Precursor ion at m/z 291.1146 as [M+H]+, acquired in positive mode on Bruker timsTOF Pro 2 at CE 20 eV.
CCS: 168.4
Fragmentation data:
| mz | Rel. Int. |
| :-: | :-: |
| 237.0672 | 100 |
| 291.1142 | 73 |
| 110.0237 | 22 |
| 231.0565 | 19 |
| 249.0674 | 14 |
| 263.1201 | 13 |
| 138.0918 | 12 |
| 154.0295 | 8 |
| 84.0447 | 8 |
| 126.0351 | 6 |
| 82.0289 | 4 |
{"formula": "C15H15FN2O3", "smiles": "Cc1cc(C(=O)Nc2ccc(F)cc2OCC2CC2)on1"}
